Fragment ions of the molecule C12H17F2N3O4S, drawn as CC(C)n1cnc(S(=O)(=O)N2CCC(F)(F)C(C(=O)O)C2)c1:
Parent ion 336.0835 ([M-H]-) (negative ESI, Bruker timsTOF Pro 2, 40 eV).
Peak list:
High [over 30%] at m/z 129.9838	130.9915	173.0387	230.0399	252.0811.
Mid [5 to 30%] at m/z 82.0164	109.0761	131.0485	146.0721	158.0033	188.0493	210.0337.
Low [up to 5%] at m/z 67.0290	108.0688	119.0601	124.0637	134.0720	144.0557	146.0024	272.0864.
CCS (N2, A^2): 176.6
